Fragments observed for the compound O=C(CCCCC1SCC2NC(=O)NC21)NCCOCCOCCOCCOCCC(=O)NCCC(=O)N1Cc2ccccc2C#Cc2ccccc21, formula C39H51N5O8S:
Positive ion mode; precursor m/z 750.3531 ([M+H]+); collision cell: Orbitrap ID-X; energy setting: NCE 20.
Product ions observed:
99.0439|3 [C5H7O2+]
126.0548|4 [C6H8NO2+]
188.0917|2 [C8H14NO4+]
206.0966|4 [C15H12N+]
260.1081|3
270.1276|100
420.2175|21
545.2651|4
